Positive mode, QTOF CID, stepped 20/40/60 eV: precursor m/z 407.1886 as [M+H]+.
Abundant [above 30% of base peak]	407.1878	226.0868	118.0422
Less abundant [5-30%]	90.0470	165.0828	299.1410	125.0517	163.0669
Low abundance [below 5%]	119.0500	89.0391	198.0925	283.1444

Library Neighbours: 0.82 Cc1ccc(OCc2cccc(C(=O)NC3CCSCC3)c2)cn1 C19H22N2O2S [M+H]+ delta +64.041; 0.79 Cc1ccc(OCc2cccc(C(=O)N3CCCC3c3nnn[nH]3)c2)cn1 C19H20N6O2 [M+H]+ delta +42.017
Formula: C23H23FN4O2
Smiles: Cc1ccc(OCc2cccc(C(=O)NC3CCN(c4ncccc4F)C3)c2)cn1
